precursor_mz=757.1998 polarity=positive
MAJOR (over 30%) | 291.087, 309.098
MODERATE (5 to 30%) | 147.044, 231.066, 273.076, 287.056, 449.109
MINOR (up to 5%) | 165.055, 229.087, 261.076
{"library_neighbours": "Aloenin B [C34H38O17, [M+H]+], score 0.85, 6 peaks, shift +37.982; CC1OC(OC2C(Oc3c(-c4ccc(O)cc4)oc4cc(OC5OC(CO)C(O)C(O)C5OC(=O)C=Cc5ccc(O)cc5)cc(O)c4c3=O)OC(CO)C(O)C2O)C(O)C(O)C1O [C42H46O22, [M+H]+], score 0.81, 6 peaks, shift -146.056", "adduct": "[M+H]+", "neutral_mass": "756.1902", "formula": "C36H36O18", "precursor_ion": "C36H37O18+", "fragments": "449.109 C21H21O11+; 309.098 C15H17O7+; 291.087 C15H15O6+; 287.056 C15H11O6+; 273.076 C15H13O5+; 231.066 C13H11O4+; 147.044 C9H7O2+", "class": "Flavonoid glycosides", "smiles": "O=C(C=Cc1ccc(O)cc1)OC1C(Oc2c(-c3ccc(O)cc3)oc3cc(OC4OC(CO)C(O)C(O)C4O)cc(O)c3c2=O)OC(CO)C(O)C1O", "instrument": "Orbitrap ID-X", "collision_energy": "15% (normalized)"}
